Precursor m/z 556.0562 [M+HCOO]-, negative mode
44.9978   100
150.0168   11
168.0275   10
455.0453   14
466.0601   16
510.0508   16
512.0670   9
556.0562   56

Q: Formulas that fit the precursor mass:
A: C11H22ClF4N5O7S2 (-1.0 ppm), C19H18ClF4N3O5S (-2.3 ppm), C24H16F2N3O4PS (+2.5 ppm); 275 CHNOPSFCl formulas within 5 ppm
Q: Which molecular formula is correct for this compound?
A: C19H18ClF4N3O5S
Q: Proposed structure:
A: COC(=O)CCNC(=O)C(C)Sc1cc(-n2c(=O)cc(C(F)(F)F)n(C)c2=O)c(F)cc1Cl
Q: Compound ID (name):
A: Tiafenacil
Q: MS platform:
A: Orbitrap ID-X
Q: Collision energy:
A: NCE 15
